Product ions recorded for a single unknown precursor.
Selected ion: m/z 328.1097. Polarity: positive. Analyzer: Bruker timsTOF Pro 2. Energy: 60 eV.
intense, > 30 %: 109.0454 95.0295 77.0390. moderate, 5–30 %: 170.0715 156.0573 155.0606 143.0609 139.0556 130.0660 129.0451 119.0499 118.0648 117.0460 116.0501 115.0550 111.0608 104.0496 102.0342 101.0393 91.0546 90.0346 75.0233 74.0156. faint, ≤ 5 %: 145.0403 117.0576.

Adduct [M+H]+ -> M = 328.1097 - 1.0073 = 327.1024 Da
Of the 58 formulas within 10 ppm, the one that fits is C17H14FN3O3 (+1.5 ppm, RDBE 12).
Explaining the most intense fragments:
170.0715 C10H8N3+, loss of C7H7FO3
129.0451 C8H5N2+, loss of C9H10FNO3
118.0648 C8H8N+, loss of C9H7FN2O3
111.0608 C7H8F+, loss of C10H7N3O3
109.0454 C7H6F+, loss of C10H9N3O3; fluorobenzyl
95.0295 C6H4F+, loss of C11H11N3O3
91.0546 C7H7+, loss of C10H8FN3O3
77.0390 C6H5+, loss of C11H10FN3O3; phenyl
75.0233 C6H3+, loss of C11H12FN3O3
Annotation: CC(Oc1ccc(F)cc1)C(=O)Nc1nonc1-c1ccccc1, C17H14FN3O3
